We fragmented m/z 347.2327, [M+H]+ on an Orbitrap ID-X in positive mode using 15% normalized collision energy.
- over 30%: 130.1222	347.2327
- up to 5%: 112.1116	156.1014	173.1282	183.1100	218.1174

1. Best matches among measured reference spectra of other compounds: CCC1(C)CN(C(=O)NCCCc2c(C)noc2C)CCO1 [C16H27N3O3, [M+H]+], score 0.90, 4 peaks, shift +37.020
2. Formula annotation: C20H30N2O3
3. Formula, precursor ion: C20H31N2O3+
4. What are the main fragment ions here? 156.1014 C8H14NO2+; 130.1222 C7H16NO+
5. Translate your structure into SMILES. CC1CN(C(=O)NCC2(c3ccccc3)CCOCC2)CC(C)(C)O1
